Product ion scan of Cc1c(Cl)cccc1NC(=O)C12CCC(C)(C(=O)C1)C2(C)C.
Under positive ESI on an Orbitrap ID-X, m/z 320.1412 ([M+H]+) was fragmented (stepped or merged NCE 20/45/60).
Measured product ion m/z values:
57.0696 / 3 [C4H9+], 67.0538 / 9 [C5H7+], 79.0538 / 4 [C6H7+], 81.0695 / 43 [C6H9+], 91.0540 / 3 [C7H7+], 95.0851 / 5 [C7H11+], 123.1164 / 70 [C9H15+], 168.0210 / 3 [C8H7ClNO+], 180.9834 / 3, 181.0645 / 4
320.1410 / 100 [C18H23ClNO2+]
